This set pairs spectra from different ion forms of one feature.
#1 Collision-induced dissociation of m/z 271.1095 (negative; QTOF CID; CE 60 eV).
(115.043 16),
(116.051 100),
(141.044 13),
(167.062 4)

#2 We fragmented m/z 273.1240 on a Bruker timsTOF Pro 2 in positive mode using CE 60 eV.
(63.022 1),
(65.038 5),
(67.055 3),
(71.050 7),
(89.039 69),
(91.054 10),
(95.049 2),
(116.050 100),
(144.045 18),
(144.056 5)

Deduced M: 272.1168 from 271.1095 as [M-H]-, 272.1167 from 273.1240 as [M+H]+.
Question: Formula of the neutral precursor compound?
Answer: C15H16N2O3
Question: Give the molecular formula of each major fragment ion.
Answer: from the [M+H]+ precursor, 144.045 C9H6NO+; 116.050 C8H6N+; 91.054 C7H7+; 89.039 C7H5+; 71.050 C4H7O+
Question: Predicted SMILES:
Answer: N#CCc1ccc(C(=O)NC(CC(=O)O)C2CC2)cc1
Question: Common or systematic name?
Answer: 3-{[4-(cyanomethyl)phenyl]formamido}-3-cyclopropylpropanoic acid
